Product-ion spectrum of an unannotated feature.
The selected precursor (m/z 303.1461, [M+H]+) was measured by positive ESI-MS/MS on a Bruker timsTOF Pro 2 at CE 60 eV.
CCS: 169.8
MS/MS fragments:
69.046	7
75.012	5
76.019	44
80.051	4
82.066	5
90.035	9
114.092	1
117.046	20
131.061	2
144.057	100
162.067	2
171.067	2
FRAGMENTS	144.057 C8H6N3+, 117.046 C7H5N2+, 76.019 C5H2N+
FORMULA	C15H18N4O3
SMILES	COC1CC(CO)N(C(=O)c2cc(-n3cccn3)ccn2)C1
